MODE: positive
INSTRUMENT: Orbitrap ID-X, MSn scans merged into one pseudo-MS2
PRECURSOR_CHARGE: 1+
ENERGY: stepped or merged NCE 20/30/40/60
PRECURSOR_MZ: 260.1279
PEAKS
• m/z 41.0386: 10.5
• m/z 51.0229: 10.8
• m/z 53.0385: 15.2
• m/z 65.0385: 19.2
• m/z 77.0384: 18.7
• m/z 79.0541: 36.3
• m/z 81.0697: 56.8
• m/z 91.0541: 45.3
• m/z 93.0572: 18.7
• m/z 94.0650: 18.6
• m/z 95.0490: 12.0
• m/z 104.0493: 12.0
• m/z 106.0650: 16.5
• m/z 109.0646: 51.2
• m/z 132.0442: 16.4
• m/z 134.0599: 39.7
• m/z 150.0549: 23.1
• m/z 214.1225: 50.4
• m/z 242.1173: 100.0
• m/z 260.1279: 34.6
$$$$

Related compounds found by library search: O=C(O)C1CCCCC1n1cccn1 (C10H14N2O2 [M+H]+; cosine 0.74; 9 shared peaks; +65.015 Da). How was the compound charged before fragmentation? [M+H]+. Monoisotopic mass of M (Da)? 259.1208. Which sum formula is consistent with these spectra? C15H17NO3. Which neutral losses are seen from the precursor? H2O (water) to 242.1173. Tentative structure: Cc1ccc(NC(=O)C2C3CCCC32)cc1C(=O)O.
